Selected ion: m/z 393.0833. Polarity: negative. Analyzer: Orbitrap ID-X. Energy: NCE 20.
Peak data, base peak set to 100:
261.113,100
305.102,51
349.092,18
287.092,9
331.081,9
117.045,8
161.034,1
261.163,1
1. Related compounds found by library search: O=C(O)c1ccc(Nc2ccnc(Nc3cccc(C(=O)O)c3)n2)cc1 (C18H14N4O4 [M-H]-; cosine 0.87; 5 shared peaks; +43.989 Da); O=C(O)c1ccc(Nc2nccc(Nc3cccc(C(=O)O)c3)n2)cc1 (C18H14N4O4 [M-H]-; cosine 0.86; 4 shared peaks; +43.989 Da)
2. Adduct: [M-H]-
3. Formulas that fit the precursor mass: C19H14N4O6 (-1.9 ppm), C9H18ClF3N8O2S (-2.1 ppm), C18H20FN2O3PS (-2.7 ppm); 103 CHNOPSFCl formulas within 5 ppm
4. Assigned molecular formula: C19H14N4O6
5. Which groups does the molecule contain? carboxylic acid; aniline nitrogen; benzene ring; pyrimidine
6. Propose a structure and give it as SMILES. n1c(Nc2ccccc2C(=O)O)cc(C(=O)O)nc1Nc1ccccc1C(=O)O
